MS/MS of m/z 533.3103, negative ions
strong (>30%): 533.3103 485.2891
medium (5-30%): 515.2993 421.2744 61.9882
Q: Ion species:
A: [M-H]-
Q: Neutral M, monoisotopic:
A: 534.3193
Q: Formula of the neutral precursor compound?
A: C30H46O8
Q: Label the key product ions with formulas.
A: 515.2993 C30H43O7-; 485.2891 C29H41O6-; 421.2744 C28H37O3-
Q: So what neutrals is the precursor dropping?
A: H2O (water) to 515.2993
Q: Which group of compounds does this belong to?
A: Prenol lipids / Sesterterpenoids
Q: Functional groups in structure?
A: carboxylic acid, alcohol
Q: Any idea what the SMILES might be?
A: CC1(CO)CC(O)C2(C(=O)O)CCC34CC3(C=CC3C5(C)C(O)C(O)C(O)C(C)(CO)C5CCC34C)C2C1
Q: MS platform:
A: Orbitrap ID-X
Q: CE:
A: NCE 45%
